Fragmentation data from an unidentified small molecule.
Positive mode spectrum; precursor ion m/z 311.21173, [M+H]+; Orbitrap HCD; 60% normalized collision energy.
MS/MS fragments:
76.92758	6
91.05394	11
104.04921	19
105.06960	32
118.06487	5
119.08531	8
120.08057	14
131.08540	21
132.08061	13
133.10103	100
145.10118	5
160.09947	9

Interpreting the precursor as [M+H]+ gives M = 311.21173 - 1.0073, i.e. 310.2045 Da.
Taking C20H26N2O from the 7 candidates at 5 ppm (-0.2 ppm error, RDBE 9).
The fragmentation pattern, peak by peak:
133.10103 C10H13+, loss of C10H14N2O
131.08540 C10H11+, loss of C10H16N2O
120.08057 C8H10N+, loss of C12H17NO
105.06960 C8H9+, loss of C12H18N2O
104.04921 C7H6N+, loss of C13H21NO
Suggested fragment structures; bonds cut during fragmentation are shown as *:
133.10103 *CC(*)c1ccc(C)cc1C
131.08540 *CC(*)c1ccc(C)cc1C
105.06960 *c1ccc(C)cc1C
Record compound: 1-(2,4-DIMETHYLPHENYL)-2-(4-PHENYLPIPERAZIN-1-YL)ETHAN-1-OL [C20H26N2O] Cc1ccc(C(O)CN2CCN(c3ccccc3)CC2)c(C)c1
